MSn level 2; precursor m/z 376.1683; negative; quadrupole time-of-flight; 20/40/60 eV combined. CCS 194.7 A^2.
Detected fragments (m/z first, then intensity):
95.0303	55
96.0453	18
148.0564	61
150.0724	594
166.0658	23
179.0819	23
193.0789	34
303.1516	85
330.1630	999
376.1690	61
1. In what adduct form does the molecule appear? [M+HCOO]-
2. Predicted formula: C18H22FN3O2
3. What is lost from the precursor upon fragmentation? CH2O2 (formic acid from the adduct) to 330.1630
4. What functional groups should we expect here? urea, benzene ring, aryl fluoride
5. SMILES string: CCC(NC(=O)NC1CC1c1cccc(F)c1)c1c(C)noc1C
